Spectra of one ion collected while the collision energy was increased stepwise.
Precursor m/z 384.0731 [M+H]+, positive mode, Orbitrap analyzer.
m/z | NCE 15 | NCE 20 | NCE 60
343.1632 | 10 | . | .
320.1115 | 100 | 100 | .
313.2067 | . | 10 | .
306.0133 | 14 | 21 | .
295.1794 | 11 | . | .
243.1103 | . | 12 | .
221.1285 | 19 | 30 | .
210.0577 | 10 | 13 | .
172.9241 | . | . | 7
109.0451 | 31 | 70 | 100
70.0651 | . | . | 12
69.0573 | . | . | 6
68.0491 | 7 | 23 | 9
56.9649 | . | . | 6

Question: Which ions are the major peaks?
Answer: 210.0577 C10H12NO2S+; 109.0451 C7H6F+; 70.0651 C4H8N+; 68.0491 C4H6N+
Question: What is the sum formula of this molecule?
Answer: C17H18FNO4S2
Question: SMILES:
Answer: O=S(=O)(c1ccccc1)C1CCN(S(=O)(=O)Cc2cccc(F)c2)C1
